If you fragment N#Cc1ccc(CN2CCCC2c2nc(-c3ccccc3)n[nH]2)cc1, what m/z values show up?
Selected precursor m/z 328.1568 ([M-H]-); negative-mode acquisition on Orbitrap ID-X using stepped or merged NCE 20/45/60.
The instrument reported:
328.1565 100 C20H18N5-
211.0982 3 C12H11N4-
170.0716 3 C10H8N3-
158.0717 55 C9H8N3-
157.0638 26 C9H7N3-
116.0500 5 C8H6N-
102.0344 3 C7H4N-
